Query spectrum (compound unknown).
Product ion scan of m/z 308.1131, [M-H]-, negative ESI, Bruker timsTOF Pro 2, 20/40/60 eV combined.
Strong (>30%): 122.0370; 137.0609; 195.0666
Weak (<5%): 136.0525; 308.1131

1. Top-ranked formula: C15H19NO6
2. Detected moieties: carboxylic acid; amide; methoxy; benzene ring; morpholine
3. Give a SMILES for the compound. O=C(COc1ccc(C)cc1OC)N1CCOCC1C(=O)O
